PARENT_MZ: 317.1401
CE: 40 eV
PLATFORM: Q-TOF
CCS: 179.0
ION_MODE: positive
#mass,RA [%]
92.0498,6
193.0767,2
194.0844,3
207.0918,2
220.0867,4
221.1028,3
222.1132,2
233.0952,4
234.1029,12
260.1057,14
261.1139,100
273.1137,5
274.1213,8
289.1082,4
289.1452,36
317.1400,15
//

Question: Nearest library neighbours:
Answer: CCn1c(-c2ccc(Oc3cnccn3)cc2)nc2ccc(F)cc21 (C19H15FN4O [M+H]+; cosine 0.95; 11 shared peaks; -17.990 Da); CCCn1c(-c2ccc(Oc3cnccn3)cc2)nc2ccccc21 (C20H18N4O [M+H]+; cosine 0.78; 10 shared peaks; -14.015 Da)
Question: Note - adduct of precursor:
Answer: [M+H]+
Question: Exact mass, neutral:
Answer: 316.1324
Question: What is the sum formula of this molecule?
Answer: C19H16N4O
Question: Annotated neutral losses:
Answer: CO (carbon monoxide) to 289.1452; C2H4 (ethylene) to 289.1082
Question: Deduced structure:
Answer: CCn1c(-c2ccc(Oc3cnccn3)cc2)nc2ccccc21
